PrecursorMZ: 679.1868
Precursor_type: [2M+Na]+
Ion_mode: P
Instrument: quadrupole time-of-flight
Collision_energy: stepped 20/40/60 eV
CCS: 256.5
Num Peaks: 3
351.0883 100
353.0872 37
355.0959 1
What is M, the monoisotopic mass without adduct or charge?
328.0990
Which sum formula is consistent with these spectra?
C15H18ClFN2O3
Annotate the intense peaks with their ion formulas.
351.0883 C15H18ClFN2NaO3+
